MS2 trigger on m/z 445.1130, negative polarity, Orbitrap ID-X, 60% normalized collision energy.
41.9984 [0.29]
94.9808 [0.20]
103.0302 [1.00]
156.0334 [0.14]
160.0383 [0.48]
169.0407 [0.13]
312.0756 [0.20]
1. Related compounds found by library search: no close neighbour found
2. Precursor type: [M+HCOO]-
3. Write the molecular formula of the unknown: C20H15F3N4O2
4. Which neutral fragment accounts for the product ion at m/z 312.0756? C4H7NO4
5. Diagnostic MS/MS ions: 41.9984 = cyanate
6. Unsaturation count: 14
7. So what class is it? Benzene and substituted derivatives / Trifluoromethylbenzenes
8. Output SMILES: C(#N)c1ccc(C2NC(=O)N(c3cccc(C(F)(F)F)c3)C(C)=C2C(C)=O)cn1
